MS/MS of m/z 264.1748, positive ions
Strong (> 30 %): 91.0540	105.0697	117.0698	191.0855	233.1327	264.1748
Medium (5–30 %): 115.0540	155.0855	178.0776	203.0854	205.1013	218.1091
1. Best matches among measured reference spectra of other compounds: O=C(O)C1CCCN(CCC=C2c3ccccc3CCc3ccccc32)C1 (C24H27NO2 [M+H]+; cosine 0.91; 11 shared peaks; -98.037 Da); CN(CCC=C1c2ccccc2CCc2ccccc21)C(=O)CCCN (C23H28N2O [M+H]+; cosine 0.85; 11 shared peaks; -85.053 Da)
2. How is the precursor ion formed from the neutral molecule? [M+H]+
3. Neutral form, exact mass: 263.1674
4. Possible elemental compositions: C19H21N (+0.5 ppm), C11H25N3O2S (+2.9 ppm), C16H22FNO (-3.9 ppm); 4 CHNOPSFCl formulas within 5 ppm
5. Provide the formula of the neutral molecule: C19H21N
6. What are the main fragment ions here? 233.1327 C18H17+, 218.1091 C17H14+, 203.0854 C16H11+, 191.0855 C15H11+, 178.0776 C14H10+, 117.0698 C9H9+, 105.0697 C8H9+, 91.0540 C7H7+
7. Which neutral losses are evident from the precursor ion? CH5N (methylamine) to 233.1327
8. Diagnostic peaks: 91.0540 = benzyl/tropylium
9. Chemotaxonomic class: Benzenoids > Dibenzocycloheptenes
10. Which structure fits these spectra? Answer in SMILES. c12ccccc1CCc1ccccc1C2=CCCNC
11. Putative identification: nortriptyline
12. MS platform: Orbitrap ID-X
13. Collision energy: merged NCE 20/30/60
